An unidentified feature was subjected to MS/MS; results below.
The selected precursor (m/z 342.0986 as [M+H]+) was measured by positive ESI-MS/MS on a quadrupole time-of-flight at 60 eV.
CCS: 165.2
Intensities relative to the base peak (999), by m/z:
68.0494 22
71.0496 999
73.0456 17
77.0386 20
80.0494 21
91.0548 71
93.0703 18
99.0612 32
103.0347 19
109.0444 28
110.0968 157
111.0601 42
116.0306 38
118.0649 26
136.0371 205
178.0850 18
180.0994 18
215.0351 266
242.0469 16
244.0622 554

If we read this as [M+H]+, the neutral should be 342.0986 - 1.0073 = 341.0913 Da.
Candidates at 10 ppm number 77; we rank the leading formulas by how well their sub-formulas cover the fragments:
C10H13FN9O2P -0.2 ppm, 100%
C12H16F4N3O2P -0.9 ppm, 100%
C13H18F3NO4S +1.3 ppm, 100%
No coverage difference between C13H18F3NO4S and C10H13FN9O2P was observed; formula = C13H18F3NO4S (+1.3 ppm, RDBE 4).
Assigned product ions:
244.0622 C8H13F3NO2S+, loss of C5H6O2
215.0351 C7H10F3O2S+, loss of C6H9NO2
136.0371 C5H5F3N+, loss of C8H14O4S
116.0306 C5H4F2N+, loss of C8H15FO4S
110.0968 C7H12N+, loss of C6H7F3O4S
71.0496 C4H7O+, loss of C9H12F3NO3S
Compound: O=C(C1CCCO1)N1CC2C(C(F)(F)F)(CCCS2(=O)=O)C1; Formula: C13H18F3NO4S
